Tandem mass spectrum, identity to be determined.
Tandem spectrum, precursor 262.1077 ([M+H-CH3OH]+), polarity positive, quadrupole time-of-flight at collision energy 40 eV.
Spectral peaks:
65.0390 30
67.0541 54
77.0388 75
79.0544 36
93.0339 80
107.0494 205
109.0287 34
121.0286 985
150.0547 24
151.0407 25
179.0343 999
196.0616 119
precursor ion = C14H16NO4+
formula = C15H19NO5
groups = carboxylic acid; amide; methoxy; benzene ring
smiles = COC1CCCC1NC(=O)c1ccc(OCC(=O)O)cc1
